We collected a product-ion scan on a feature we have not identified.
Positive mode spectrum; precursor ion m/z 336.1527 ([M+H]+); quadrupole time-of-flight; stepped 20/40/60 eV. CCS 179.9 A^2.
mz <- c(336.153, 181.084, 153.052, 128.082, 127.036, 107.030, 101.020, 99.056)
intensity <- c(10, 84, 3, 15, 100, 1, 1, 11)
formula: C17H19F2N3O2
name: 1-(3,5-difluorophenyl)-N-[(5-ethyl-1,3,4-oxadiazol-2-yl)methyl]cyclopentane-1-carboxamide
smiles: C(=O)(NCc1nnc(CC)o1)C1(c2cc(F)cc(F)c2)CCCC1
